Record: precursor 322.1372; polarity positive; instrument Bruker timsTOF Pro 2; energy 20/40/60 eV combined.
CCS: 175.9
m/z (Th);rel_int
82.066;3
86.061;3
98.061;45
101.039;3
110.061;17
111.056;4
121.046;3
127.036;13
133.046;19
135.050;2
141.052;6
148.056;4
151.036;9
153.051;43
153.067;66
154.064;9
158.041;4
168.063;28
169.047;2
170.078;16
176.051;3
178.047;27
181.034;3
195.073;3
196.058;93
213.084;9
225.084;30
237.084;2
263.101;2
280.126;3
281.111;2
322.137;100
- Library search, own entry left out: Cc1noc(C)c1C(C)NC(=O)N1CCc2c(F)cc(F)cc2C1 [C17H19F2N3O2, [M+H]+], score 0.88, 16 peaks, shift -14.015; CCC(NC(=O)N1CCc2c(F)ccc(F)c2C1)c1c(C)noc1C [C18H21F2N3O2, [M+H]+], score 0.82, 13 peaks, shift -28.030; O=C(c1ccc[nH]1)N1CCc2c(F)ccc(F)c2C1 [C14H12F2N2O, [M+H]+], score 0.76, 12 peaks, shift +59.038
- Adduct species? [M+H]+
- Which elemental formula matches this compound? C16H17F2N3O2
- Precursor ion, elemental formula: C16H18F2N3O2+
- What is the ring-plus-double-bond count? 9
- In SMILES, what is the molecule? Cc1noc(C)c1CNC(=O)N1CCc2c(F)ccc(F)c2C1
